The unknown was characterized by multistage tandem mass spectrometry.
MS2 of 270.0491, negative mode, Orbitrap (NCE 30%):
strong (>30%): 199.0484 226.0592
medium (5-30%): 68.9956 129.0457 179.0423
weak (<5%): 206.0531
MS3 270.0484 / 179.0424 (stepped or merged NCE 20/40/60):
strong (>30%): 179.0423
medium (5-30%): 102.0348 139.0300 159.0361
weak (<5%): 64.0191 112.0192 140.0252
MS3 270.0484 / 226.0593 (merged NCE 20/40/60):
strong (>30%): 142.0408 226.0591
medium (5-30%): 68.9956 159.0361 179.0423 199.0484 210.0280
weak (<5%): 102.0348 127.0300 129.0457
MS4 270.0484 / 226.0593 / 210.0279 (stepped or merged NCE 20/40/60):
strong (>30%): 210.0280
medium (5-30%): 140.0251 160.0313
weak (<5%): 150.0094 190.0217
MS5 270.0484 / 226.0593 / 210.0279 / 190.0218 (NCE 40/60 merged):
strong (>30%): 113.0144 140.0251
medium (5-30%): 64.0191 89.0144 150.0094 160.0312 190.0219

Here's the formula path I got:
C11H7F3N3O2-, minus C2H2FNO2 gives C9H5F2N2-
C11H7F3N3O2-, minus CO2 gives C10H7F3N3-, minus CH4 gives C9H3F3N3-, minus FH gives C9H2F2N3-
What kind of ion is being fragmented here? [M-H]-. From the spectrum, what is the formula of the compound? C11H8F3N3O2. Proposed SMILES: O=C(O)CNc1nc(C(F)(F)F)nc2ccccc12.
